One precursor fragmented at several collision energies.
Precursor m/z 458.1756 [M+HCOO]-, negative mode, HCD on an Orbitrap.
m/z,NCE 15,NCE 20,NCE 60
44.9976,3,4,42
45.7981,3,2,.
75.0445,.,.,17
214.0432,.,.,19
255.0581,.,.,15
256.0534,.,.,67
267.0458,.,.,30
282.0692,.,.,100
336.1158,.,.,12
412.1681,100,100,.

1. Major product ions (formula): 412.1681 C22H26N3O3S-; 75.0445 C3H7O2-
2. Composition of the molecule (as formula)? C22H27N3O3S
3. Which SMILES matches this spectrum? COCCOC1CCC(Nc2cc(=O)n(C)c3ccc(-c4cncs4)cc23)CC1
4. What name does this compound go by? CD38 inhibitor 1
